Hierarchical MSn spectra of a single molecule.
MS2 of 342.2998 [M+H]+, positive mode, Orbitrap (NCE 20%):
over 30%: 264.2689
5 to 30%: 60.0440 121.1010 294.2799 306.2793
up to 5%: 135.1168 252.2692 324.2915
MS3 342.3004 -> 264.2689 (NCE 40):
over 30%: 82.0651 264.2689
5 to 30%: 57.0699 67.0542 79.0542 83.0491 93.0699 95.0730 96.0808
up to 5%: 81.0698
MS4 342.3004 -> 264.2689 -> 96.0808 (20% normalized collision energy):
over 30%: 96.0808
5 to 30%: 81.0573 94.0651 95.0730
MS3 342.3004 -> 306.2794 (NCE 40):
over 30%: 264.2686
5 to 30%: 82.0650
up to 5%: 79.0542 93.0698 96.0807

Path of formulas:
C20H40NO3+ -(C2H6O3)-> C18H34N+ -(C12H24)-> C6H10N+
C20H40NO3+ -(H4O2)-> C20H36NO+
Question: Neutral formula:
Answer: C20H39NO3
Question: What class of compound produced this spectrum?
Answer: Ceramides
Question: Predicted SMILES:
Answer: CCCCCCCCCCCCCC=CC(O)C(CO)NC(C)=O
Question: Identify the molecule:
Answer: N-acetylsphingosine
